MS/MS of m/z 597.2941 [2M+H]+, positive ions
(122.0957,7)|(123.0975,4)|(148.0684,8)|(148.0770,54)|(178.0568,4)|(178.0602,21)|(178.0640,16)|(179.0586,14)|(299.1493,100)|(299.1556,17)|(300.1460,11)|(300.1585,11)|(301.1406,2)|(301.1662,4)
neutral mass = 298.1430
formula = C16H18N4O2
fragments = 299.1493 C16H19N4O2+; 178.0602 C8H8N3O2+; 148.0770 C9H10NO+
smiles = CN(C)c1ccc(C(=O)N2CCc3nc[nH]c(=O)c3C2)cc1
name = 6-[4-(dimethylamino)benzoyl]-3H,4H,5H,6H,7H,8H-pyrido[4,3-d]pyrimidin-4-one
instrument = Bruker timsTOF Pro 2
collision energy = 40 eV
ccs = 246.7
